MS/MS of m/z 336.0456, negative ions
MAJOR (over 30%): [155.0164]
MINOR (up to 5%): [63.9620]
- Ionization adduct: [M-H]-
- Which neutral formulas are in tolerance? C14H18ClF2NS2 (-2.5 ppm), C15H16NO4PS (-2.6 ppm), C16H16ClNO3S (-3.2 ppm), C10H21Cl2NO5S (+3.3 ppm); 46 CHNOPSFCl formulas within 5 ppm
- Which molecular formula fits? C16H16ClNO3S
- Major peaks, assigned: 155.0164 C7H7O2S-
- functional_groups: amide; sulfone; benzene ring; aryl chloride
- Output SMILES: Cc1ccc(S(=O)(=O)CCC(=O)Nc2ccc(Cl)cc2)cc1
- What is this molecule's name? N-(4-chlorophenyl)-3-[(4-methylphenyl)sulfonyl]propanamide
- Instrument: Orbitrap ID-X
- Which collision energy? NCE 30%
